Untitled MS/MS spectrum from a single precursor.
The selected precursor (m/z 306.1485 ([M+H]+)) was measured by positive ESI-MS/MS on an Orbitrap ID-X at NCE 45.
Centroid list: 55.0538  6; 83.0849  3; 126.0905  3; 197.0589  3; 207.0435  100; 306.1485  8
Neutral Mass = 305.1416
Precursor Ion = C20H20NO2+
Fragments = 207.0435 C14H7O2+; 83.0849 C6H11+; 55.0538 C4H7+
Formula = C20H19NO2
Rdbe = 12
Groups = amide, ketone, benzene ring, piperidine
Smiles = CC1CCN(C(=O)c2ccc3c(c2)C(=O)c2ccccc2-3)CC1
